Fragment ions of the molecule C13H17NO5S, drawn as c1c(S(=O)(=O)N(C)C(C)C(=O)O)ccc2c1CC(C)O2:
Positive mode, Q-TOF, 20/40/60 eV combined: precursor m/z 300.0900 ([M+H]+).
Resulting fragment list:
major (over 30%): 133.066 [C9H9O+]	149.061	197.027 [C9H9O3S+]. moderate (5 to 30%): 77.039 [C6H5+]	79.055 [C6H7+]	103.055 [C8H7+]	105.071 [C8H9+]	161.071	254.085 [C12H16NO3S+]. minor (up to 5%): 91.054 [C7H7+]	107.050 [C7H7O+]	115.056 [C9H7+]	121.066 [C8H9O+].
